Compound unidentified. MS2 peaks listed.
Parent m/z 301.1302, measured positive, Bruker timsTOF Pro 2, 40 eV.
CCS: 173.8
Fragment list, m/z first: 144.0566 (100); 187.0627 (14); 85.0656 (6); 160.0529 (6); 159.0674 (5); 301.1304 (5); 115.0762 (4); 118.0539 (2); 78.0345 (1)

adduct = [M+H]+
formula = C15H16N4O3
smiles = COC1(c2nc(-c3cnc4ccccn34)no2)CCOCC1
